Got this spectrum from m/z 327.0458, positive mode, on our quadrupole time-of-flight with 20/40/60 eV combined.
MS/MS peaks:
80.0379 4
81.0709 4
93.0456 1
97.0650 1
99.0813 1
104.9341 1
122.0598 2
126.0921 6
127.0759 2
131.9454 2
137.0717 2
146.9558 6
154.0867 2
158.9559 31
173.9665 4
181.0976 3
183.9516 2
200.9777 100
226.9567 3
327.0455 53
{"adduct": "[M+H]+", "formula": "C12H15BrN4O2", "smiles": "CC1CC(c2nc(Cn3cc(Br)cn3)no2)CCO1"}
